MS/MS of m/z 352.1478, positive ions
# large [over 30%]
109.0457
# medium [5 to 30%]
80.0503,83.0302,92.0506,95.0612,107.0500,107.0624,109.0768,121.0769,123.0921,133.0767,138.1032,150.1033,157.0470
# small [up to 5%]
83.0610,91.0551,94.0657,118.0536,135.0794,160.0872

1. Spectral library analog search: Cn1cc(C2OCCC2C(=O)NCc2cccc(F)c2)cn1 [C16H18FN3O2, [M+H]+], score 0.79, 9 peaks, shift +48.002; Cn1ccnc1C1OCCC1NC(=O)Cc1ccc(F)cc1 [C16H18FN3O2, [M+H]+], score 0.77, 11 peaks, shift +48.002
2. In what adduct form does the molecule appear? [M+H]+
3. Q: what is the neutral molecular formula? C17H19F2N3O3
4. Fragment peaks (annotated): 160.0872 C9H10N3+; 157.0470 C8H7F2O+; 123.0921 C7H11N2+; 83.0610 C4H7N2+
5. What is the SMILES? Cn1cc(C2OCCC2NC(=O)Cc2ccccc2OC(F)F)cn1
6. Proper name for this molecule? 2-[2-(difluoromethoxy)phenyl]-N-[(2R,3S)-2-(1-methyl-1H-pyrazol-4-yl)oxolan-3-yl]acetamide
7. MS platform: Bruker timsTOF Pro 2
8. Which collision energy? 60 eV
9. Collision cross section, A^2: 179.3
